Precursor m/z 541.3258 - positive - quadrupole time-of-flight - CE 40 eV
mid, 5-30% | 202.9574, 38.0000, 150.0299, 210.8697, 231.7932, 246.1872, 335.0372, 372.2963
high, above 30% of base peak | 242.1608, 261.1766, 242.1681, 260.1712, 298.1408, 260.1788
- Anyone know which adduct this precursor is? [2M+Na]+
- Which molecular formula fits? C15H21N3O
- Compute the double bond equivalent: 7
- What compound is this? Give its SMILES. Cc1cccc(C)c1-n1cc(CC(C)(O)CC)nn1
